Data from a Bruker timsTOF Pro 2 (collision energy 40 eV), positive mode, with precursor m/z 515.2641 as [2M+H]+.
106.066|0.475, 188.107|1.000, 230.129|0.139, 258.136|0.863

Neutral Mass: 257.1277
Formula: C13H15N5O
Fragments: 258.136 C13H16N5O+, 188.107 C12H14NO+, 106.066 C7H8N+
Rdbe: 9
Smiles: O=C(Nc1ccc(Cc2nnn[nH]2)cc1)C1CCC1
Name: N-{4-[(1H-1,2,3,4-tetrazol-5-yl)methyl]phenyl}cyclobutanecarboxamide
